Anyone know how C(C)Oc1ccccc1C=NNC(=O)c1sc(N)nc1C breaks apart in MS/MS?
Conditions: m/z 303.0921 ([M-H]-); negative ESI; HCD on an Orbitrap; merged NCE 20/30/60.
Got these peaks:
HIGH [>30%]:
303.0910 [C14H15N4O2S-] 156.0233 [C5H6N3OS-] 138.9968 [C5H3N2OS-] 118.0293 [C7H4NO-] 117.0455 [C7H5N2-] 113.0176 [C4H5N2S-] 70.9956
MID [5-30%]:
257.0498 [C12H9N4OS-] 155.0158 [C5H5N3OS-] 111.0023 [C4H3N2S-] 41.9981 [CNO-] 41.0140 [CHN2-]
